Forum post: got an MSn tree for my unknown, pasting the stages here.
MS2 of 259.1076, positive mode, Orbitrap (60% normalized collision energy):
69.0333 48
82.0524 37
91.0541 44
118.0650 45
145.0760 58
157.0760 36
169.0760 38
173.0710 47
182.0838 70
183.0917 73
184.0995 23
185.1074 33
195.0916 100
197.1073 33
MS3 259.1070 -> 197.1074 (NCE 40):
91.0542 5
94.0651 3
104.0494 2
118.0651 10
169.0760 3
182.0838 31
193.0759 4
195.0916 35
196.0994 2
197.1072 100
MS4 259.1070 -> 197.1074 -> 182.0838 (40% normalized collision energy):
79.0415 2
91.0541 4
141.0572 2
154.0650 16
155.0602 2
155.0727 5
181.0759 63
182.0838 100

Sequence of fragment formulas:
C14H15N2O3+ -(CH2O3)-> C13H13N2+ -(CH3)-> C12H10N2+
- Which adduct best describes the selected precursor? [M+H]+
- Formula: C14H14N2O3
- Which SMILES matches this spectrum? O=C(O)C1CCOC1c1nccn1-c1ccccc1
